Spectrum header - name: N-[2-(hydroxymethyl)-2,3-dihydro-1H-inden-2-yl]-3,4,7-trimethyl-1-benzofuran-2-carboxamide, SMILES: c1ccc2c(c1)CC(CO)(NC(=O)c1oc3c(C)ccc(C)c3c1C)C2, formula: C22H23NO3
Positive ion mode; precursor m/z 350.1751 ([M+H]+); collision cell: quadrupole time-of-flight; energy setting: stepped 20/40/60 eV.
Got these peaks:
tall, above 30% of base peak | 187.0763 [C12H11O2+], 204.1029 [C12H14NO2+]
medium, 5-30% | 91.0553 [C7H7+], 115.0552 [C9H7+], 117.0707 [C9H9+], 129.0708 [C10H9+], 131.0864 [C10H11+], 350.1766 [C22H24NO3+]
CCS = 186.6
